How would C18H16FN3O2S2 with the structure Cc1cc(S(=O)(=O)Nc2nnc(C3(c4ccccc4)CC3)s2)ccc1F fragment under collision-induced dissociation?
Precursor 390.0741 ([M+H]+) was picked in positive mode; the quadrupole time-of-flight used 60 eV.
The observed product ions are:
ABUNDANT:
109.046 [C7H6F+] 115.055 130.066 143.074 147.027 [C6H8FOS+] 174.038
LESS ABUNDANT:
83.030 103.055 117.070 [C9H9+] 128.062 129.066 148.026 149.043 216.060
CCS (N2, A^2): 191.6
